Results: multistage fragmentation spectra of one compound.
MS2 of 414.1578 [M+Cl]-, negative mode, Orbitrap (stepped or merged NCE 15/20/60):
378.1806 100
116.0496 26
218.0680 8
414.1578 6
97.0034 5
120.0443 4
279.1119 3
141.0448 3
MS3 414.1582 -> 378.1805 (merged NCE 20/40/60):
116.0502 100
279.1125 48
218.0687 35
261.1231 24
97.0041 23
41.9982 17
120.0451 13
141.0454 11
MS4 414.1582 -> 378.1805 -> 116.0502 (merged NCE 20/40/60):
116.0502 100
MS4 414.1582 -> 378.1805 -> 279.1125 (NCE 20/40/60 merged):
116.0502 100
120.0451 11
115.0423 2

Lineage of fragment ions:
C22H25ClN3O3- -(ClH)-> C22H24N3O3- -(C14H18N2O3)-> C8H6N-
FORMULA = C22H25N3O3
SMILES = COc1ccc(CNC(=O)C(NC(=O)c2cc3ccccc3[nH]2)C(C)C)cc1
NAME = EiM08-08769
